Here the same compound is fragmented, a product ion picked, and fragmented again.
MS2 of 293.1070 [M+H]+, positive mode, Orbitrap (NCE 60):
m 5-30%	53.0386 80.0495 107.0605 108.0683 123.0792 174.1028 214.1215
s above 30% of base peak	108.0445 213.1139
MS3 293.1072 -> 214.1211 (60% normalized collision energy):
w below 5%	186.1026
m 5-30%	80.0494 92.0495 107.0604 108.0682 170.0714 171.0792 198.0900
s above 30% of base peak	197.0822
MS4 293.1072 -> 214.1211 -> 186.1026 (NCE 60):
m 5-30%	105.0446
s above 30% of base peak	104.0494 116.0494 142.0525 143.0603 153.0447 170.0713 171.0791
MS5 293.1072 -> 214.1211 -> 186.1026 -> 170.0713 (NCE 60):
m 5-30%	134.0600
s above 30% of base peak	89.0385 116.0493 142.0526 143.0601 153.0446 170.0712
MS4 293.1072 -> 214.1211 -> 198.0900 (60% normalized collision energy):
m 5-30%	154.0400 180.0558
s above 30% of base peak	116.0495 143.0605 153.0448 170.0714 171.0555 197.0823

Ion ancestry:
C13H17N4O2S+ -(CH3O2S)-> C12H14N4+ -(CH2N)-> C11H12N3+ -(CH4)-> C10H8N3+
C13H17N4O2S+ -(CH3O2S)-> C12H14N4+ -(CH4)-> C11H10N4+
Question: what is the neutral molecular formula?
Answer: C13H16N4O2S
Question: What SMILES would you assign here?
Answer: CCc1cc(NCc2ccc(S(C)(=O)=O)nc2)ncn1
